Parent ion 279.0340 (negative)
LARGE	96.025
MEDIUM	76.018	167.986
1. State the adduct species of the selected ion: [M-H]-
2. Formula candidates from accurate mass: C13H10ClFN2O2 (-0.7 ppm), C8H12F4O4S (+7.3 ppm), C6H12F3N2O5P (-8.3 ppm); 50 CHNOPSFCl formulas within 10 ppm
3. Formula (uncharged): C13H10ClFN2O2
4. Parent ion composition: C13H9ClFN2O2-
5. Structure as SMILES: COc1cc(NC(=O)c2ccncc2F)ccc1Cl
6. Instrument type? Bruker timsTOF Pro 2
7. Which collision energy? 40 eV
8. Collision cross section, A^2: 171.4
